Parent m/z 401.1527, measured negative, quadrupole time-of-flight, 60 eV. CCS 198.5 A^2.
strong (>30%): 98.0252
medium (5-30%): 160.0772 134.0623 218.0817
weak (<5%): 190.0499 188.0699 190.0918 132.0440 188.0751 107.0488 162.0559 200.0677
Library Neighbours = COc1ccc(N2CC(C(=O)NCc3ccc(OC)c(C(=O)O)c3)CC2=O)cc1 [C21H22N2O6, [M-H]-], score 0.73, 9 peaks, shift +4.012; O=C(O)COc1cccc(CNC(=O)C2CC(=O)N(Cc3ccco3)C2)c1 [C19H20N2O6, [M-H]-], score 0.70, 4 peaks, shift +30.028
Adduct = [M+HCOO]-
Neutral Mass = 356.1536
Candidate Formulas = C17H28ClF3S (-2.1 ppm), C20H21FN2O3 (+2.5 ppm), C15H27F3N2S2 (-6.4 ppm), C10H25N6O6P (-7.9 ppm), C11H25ClN6O5 (-8.4 ppm); 69 CHNOPSFCl formulas within 10 ppm
Formula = C20H21FN2O3
Rdbe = 11
Smiles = Cc1ccc(N2CC(C(=O)NCc3cccc(CO)c3)CC2=O)c(F)c1
